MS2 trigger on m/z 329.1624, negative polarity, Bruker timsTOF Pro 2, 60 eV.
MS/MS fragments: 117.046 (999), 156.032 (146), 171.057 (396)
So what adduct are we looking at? [M-H]-. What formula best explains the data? C17H22N4O3. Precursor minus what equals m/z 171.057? C7H14N2O2. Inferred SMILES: CC(C(=O)Nc1ccccc1C#N)N1CCCC(O)(CC(N)=O)C1. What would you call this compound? 2-[3-(carbamoylmethyl)-3-hydroxypiperidin-1-yl]-N-(2-cyanophenyl)propanamide.
